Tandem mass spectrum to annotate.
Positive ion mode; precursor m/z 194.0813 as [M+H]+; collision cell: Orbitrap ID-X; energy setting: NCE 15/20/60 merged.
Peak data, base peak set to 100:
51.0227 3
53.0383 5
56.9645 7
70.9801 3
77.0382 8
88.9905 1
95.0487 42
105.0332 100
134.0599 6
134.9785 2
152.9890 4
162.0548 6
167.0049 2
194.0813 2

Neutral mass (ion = [M+H]+): 194.0813 - 1.0073 = 193.0740 Da.
The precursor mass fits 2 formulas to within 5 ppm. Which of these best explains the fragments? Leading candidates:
C10H11NO3 +0.7 ppm, 90%
C8H13F2NS +1.8 ppm, 4%
For C10H11NO3, m/z 105.0332 corresponds to C7H5O+; C8H13F2NS offers no such fragment.
The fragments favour C10H11NO3 (+0.7 ppm; RDBE 6).
Assigned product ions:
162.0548 C9H8NO2+, loss of CH4O
134.0599 C8H8NO+, loss of C2H4O2
105.0332 C7H5O+, loss of C3H7NO2; benzoyl
77.0382 C6H5+, loss of C4H7NO3; phenyl
Cleavage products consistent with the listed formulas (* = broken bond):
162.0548 *C(=O)C(*)NC(=O)c1ccccc1
134.0599 *C(*)NC(=O)c1ccccc1
105.0332 *C(=O)c1ccccc1
77.0382 *c1ccccc1
The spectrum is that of N-Benzoyl-DL-alanine, C10H11NO3, SMILES CC(NC(=O)c1ccccc1)C(=O)O.
